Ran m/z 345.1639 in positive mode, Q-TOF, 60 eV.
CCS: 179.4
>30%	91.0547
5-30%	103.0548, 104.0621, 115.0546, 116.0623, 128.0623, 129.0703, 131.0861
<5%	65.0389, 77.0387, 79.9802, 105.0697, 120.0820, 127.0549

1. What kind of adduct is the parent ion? [M+H]+
2. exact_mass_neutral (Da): 344.1558
3. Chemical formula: C19H24N2O2S
4. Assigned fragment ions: 116.0623 C9H8+; 115.0546 C9H7+; 91.0547 C7H7+
5. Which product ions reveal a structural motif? 91.0547 = benzyl/tropylium, 77.0387 = phenyl
6. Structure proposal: NS(=O)(=O)c1cccc(C(C)N(C)Cc2ccccc2C2CC2)c1
7. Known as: 3-(1-{[(2-cyclopropylphenyl)methyl](methyl)amino}ethyl)benzene-1-sulfonamide
